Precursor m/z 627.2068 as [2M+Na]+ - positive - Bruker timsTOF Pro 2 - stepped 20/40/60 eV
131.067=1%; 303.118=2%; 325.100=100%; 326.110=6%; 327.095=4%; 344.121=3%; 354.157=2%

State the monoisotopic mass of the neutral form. 302.1089. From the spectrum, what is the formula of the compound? C16H18N2O2S.
